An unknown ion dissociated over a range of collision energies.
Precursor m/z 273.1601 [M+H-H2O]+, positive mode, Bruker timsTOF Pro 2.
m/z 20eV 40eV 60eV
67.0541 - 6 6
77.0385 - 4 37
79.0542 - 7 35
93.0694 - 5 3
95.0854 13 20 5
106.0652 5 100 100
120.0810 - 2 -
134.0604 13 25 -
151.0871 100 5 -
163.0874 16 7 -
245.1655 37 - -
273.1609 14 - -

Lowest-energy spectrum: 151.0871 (C8H11N2O+) on top. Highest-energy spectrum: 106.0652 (C7H8N+) on top.
FORMULA: C16H22N2O3
SMILES: c1c(CC)ccnc1C(=O)NCC1(C(=O)O)CCCCC1
